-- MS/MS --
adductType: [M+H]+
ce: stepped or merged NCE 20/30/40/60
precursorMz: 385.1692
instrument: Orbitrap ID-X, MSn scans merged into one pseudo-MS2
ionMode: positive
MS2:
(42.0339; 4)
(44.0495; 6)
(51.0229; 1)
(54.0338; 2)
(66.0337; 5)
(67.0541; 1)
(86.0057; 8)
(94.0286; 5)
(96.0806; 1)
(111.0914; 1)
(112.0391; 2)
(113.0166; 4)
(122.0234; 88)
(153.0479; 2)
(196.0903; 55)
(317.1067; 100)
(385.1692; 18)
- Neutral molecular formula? C20H24N4O2S
- Peak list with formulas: 317.1067 C15H17N4O2S+, 196.0903 C9H14N3S+, 122.0234 C6H4NO2+, 86.0057 C3H4NS+, 44.0495 C2H6N+
- Putative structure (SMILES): C12CN(C(=O)c3ccc(OC4CCCC4)nc3)CC1CN(c1nccs1)C2
